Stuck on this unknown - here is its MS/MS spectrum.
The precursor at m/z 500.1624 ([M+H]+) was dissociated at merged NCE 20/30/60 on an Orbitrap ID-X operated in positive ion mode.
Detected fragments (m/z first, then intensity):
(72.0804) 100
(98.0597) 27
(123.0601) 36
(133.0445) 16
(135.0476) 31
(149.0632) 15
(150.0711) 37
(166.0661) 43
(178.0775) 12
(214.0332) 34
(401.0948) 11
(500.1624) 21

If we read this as [M+H]+, the neutral should be 500.1624 - 1.0073 = 499.1551 Da.
Mass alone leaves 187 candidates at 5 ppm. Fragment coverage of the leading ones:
C21H22FN9O3S +0.2 ppm, 100%
C23H25F4N3O3S -0.3 ppm, 100%
C22H28Cl2FN5O3 -0.4 ppm, 100%
C25H23F2N3O6 -0.7 ppm, 100%
C21H19F6N7O -0.8 ppm, 100%
Tied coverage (C23H25F4N3O3S / C25H23F2N3O6). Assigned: C23H25F4N3O3S | -0.3 ppm | RDBE 11
Going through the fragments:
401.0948 C18H17F4N2O2S+, loss of C5H9NO
214.0332 C9H9FNO2S+, loss of C14H17F3N2O
150.0711 C9H9FN+, loss of C14H17F3N2O3S
133.0445 C9H6F+, loss of C14H20F3N3O3S
123.0601 C8H8F+, loss of C15H18F3N3O3S
98.0597 C5H8NO+, loss of C18H18F4N2O2S
72.0804 C4H10N+, loss of C19H16F4N2O3S
Assign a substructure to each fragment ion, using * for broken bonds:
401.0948 *C(Cc1cccc(C(F)(F)F)c1)NS(=O)(=O)c1cc(F)c2c(c1)CCNC2
214.0332 *S(=O)(=O)c1cc(F)c2c(c1)CCNC2
150.0711 *c1cc(F)c2c(c1)CCNC2
98.0597 *C(=O)N1CCCC1
Solution: PFI-2 (C23H25F4N3O3S), SMILES O=C(C(Cc1cccc(C(F)(F)F)c1)NS(=O)(=O)c1cc(F)c2c(c1)CCNC2)N1CCCC1.
